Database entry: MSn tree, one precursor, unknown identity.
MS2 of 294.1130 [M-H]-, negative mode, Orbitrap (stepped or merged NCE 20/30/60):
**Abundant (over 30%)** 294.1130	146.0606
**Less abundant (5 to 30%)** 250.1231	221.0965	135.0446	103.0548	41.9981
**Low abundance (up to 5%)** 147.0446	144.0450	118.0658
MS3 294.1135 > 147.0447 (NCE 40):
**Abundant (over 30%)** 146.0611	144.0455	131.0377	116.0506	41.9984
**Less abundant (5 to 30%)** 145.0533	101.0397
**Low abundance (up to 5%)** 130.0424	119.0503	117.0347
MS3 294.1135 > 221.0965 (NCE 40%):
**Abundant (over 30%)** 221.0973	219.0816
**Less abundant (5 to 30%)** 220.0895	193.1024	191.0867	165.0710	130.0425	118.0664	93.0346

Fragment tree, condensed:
C18H16NO3- -(C9H9NO)-> C9H7O2-
C18H16NO3- -(C2H3NO2)-> C16H13O-
Formula	C18H17NO3
Smiles	C1c2ccccc2C1C(=O)NCCc1ccc(C(=O)O)cc1
